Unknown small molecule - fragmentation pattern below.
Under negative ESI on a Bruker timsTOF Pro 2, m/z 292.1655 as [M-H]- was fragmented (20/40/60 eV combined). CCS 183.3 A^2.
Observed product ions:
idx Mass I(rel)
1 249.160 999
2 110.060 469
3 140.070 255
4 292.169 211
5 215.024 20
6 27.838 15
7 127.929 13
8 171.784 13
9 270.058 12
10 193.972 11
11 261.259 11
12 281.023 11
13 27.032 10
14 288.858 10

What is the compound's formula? C15H23N3O3
Candidate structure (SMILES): CC(C)n1cc(CNC(=O)CCCC2CC2)c(=O)[nH]c1=O
